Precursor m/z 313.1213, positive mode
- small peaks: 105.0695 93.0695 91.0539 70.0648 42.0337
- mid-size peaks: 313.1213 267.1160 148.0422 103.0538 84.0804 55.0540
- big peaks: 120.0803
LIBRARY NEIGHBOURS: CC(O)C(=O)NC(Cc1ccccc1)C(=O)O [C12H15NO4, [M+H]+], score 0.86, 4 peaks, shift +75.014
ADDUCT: [M+H]+
NEUTRAL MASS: 312.1144
FORMULA: C14H20N2O4S
PRECURSOR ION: C14H21N2O4S+
SMILES: CC1CCCN1S(=O)(=O)NC(Cc1ccccc1)C(=O)O
NAME: (2R)-2-{[(2-methylpyrrolidin-1-yl)sulfonyl]amino}-3-phenylpropanoic acid
INSTRUMENT: Orbitrap ID-X
COLLISION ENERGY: stepped or merged NCE 15/20/60
